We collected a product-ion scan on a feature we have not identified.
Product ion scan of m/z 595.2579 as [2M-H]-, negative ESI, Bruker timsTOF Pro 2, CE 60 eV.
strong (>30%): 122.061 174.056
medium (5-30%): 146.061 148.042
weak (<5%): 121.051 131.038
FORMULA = C17H18N2O3
SMILES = CC(=O)Nc1ccc(CC(=O)Nc2ccc(C)cc2O)cc1
